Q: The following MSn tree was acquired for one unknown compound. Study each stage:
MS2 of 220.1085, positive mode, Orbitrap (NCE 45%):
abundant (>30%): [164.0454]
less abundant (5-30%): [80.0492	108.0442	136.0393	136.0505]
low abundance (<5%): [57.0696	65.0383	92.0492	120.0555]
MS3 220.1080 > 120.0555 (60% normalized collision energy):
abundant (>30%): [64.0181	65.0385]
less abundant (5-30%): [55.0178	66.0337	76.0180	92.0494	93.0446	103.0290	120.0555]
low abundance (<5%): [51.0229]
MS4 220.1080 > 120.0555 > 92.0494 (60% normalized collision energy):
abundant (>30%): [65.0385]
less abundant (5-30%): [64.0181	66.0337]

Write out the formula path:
C11H14N3O2+ -(C5H8O2)-> C6H6N3+ -(N2)-> C6H6N+
{"adduct": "[M+H]+", "formula": "C11H13N3O2", "smiles": "CC(C)Cn1ncc2cc(C(=O)O)cnc21"}
